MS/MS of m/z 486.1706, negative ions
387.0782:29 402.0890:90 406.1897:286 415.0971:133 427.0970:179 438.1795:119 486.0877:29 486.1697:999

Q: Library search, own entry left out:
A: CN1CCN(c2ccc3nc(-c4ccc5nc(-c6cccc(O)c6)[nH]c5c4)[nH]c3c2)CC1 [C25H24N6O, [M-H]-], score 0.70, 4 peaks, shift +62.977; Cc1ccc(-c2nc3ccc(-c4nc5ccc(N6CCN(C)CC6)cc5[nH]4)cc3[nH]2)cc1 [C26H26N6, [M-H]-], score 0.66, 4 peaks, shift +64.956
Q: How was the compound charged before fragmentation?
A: [M-H]-
Q: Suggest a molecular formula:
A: C25H25N7O2S
Q: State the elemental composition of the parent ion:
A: C25H24N7O2S-
Q: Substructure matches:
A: tertiary amine; aniline nitrogen; sulfonamide; benzene ring; piperazine; imidazole
Q: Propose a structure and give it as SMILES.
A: CN1CCN(c2ccc3nc(-c4ccc5nc(-c6ccc(S(N)(=O)=O)cc6)[nH]c5c4)[nH]c3c2)CC1
Q: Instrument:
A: Orbitrap ID-X
Q: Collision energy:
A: NCE 20/60 merged
